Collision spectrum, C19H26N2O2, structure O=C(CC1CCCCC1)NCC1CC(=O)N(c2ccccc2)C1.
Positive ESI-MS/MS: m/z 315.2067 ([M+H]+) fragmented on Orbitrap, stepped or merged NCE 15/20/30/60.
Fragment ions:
Large	315.2068 [C19H27N2O2+] / 191.1177 [C11H15N2O+] / 55.0539 [C4H7+]
Medium	174.0911 [C11H12NO+] / 98.0596 [C5H8NO+] / 97.1008 [C7H13+]
Small	144.0803 [C10H10N+] / 125.0958 [C8H13O+] / 106.0647 [C7H8N+] / 69.0695 [C5H9+]
